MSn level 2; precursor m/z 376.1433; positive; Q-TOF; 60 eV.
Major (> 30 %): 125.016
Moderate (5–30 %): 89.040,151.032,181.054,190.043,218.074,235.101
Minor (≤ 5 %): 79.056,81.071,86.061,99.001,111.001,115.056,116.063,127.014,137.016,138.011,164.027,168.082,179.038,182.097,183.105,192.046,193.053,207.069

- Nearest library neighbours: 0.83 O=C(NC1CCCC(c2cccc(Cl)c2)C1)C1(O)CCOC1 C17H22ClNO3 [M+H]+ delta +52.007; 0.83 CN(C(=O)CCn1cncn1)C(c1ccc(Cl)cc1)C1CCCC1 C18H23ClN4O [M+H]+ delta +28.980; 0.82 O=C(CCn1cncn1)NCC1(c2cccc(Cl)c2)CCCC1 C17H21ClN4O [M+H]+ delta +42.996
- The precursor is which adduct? [M+H]+
- What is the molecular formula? C19H22ClN3O3
- Functional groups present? amide; benzene ring; aryl chloride
- Any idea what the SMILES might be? NC(=O)C1CCC(c2nc(C3(c4cccc(Cl)c4)CCCCC3)no2)O1
